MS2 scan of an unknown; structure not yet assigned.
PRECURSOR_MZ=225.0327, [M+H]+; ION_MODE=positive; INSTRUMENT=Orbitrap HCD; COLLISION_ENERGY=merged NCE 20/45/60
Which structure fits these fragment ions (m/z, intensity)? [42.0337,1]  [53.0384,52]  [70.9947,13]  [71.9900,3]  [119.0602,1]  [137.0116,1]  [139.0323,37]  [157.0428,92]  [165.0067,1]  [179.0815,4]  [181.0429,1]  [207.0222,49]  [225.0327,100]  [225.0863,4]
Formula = C9H8N2O3S
Smiles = Cc1sc2ncc(C(=O)O)c(=O)n2c1C
